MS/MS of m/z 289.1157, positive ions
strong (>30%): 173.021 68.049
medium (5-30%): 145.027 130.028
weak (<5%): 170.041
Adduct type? [M+H]+
Which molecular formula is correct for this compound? C13H15F3N2O2
Fragment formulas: 173.021 C8H4F3O+; 170.041 C8H6F2NO+; 145.027 C7H4F3+; 130.028 C8H4NO+; 68.049 C4H6N+
Key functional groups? amide; methoxy; secondary amine; benzene ring; pyrrolidine; trifluoromethyl
Tentative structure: COC1CNCC1NC(=O)c1ccccc1C(F)(F)F
Instrument: Orbitrap ID-X
CE: NCE 45
